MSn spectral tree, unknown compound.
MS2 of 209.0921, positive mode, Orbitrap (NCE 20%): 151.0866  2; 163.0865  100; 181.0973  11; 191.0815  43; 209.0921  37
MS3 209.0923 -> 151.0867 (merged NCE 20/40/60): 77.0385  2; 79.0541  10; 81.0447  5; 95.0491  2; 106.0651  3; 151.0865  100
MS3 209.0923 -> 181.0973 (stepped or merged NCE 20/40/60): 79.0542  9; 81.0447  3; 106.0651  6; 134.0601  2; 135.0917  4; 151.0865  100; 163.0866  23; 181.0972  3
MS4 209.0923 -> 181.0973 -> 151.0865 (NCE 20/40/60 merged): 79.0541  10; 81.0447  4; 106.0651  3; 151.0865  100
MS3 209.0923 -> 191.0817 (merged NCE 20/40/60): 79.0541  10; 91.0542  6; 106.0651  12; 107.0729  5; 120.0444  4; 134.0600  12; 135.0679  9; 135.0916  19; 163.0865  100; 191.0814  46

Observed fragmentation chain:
C10H13N2O3+ -(C2H2O2)-> C8H11N2O+
C10H13N2O3+ -(CO)-> C9H13N2O2+ -(CH2O)-> C8H11N2O+
C10H13N2O3+ -(H2O)-> C10H11N2O2+
Q: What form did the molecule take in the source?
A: [M+H]+
Q: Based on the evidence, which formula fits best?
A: C10H12N2O3
Q: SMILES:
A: O=C(O)Cn1ncc2c(c1=O)CCCC2
